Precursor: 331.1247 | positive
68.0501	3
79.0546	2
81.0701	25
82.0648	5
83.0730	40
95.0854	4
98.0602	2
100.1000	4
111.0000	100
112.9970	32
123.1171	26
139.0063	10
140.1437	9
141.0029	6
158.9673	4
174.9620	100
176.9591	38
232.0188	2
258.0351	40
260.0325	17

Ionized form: [M+H]+. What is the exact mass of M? 330.1169. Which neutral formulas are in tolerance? C10H20F2N4O4S (+0.3 ppm), C15H23ClN2O2S (+1.7 ppm), C13H19FN4O3S (+3.7 ppm), C11H23ClN2O7 (-5.9 ppm), C11H19ClN8S (+9.8 ppm); 66 CHNOPSFCl formulas within 10 ppm. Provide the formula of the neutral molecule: C15H23ClN2O2S. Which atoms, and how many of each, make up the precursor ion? C15H24ClN2O2S+. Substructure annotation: secondary amine; sulfonamide; benzene ring; piperidine; aryl chloride. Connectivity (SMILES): CC1(C)CC(NS(=O)(=O)c2ccc(Cl)cc2)CC(C)(C)N1. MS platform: Bruker timsTOF Pro 2. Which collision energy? 40 eV. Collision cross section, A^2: 177.1.
